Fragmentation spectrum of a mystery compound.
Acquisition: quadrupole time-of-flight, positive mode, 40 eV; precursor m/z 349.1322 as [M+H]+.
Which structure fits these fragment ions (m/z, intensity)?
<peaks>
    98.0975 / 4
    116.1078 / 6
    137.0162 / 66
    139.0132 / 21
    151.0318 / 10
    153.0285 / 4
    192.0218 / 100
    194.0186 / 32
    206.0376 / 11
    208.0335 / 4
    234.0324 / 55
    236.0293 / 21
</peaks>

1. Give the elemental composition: C18H21ClN2O3
2. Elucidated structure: CC1CN(C(=O)CCc2ncc(-c3ccccc3Cl)o2)CC(C)O1
3. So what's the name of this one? 3-[5-(2-chlorophenyl)-1,3-oxazol-2-yl]-1-(2,6-dimethylmorpholin-4-yl)propan-1-one
